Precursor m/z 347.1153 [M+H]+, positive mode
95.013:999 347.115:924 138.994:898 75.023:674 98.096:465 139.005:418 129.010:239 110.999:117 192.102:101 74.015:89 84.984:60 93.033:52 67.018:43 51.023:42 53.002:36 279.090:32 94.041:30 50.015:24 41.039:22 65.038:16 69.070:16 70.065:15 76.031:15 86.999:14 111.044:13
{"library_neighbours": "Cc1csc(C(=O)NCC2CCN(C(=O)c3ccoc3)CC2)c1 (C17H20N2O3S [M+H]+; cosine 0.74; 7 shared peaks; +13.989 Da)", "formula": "C18H19ClN2O3", "groups": "amide; benzene ring; piperidine; furan; aryl chloride", "smiles": "O=C(NCC1CCN(C(=O)c2ccoc2)CC1)c1ccccc1Cl", "instrument": "Orbitrap ID-X, MSn scans merged into one pseudo-MS2", "collision_energy": "NCE 20/30/40/60 merged"}
